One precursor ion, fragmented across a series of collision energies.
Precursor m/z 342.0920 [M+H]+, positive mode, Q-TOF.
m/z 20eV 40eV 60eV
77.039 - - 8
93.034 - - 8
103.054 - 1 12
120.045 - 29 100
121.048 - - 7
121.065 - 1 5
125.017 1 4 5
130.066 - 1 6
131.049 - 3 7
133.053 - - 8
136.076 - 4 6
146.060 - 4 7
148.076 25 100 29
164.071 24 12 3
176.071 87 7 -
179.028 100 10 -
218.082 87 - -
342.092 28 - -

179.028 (C8H7N2OS+) rules the low-energy spectrum, and 120.045 (C7H6NO+) rules the high-energy one.
1. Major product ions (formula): 179.028 C8H7N2OS+, 176.071 C10H10NO2+, 164.071 C9H10NO2+, 148.076 C9H10NO+, 120.045 C7H6NO+, 103.054 C8H7+
2. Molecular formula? C17H15N3O3S
3. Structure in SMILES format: CC1Oc2ccccc2N(CCc2nc(-c3ccsc3)no2)C1=O
